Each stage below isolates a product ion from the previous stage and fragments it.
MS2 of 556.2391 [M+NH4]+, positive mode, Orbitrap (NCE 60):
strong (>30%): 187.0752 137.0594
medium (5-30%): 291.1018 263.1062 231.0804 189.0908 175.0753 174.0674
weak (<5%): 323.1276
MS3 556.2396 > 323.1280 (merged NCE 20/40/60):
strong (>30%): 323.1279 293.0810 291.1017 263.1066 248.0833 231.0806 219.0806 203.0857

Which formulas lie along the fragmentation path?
C26H38NO12+ -(C6H19NO8)-> C20H19O4+
Which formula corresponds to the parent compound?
C26H34O12
What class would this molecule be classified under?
Lignans, neolignans and related compounds / Lignan glycosides
What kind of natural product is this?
Shikimates and Phenylpropanoids / Lignans / Arylnaphthalene and aryltetralin lignans
Assigned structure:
O(C)c1cc(C2c3cc(O)c(OC)cc3CC(O)(CO)C2CO)ccc1OC1OC(CO)C(O)C(O)C1O
Which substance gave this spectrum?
(+)-Cycloolivil glucoside
Reported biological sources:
Stereospermum cylindricum
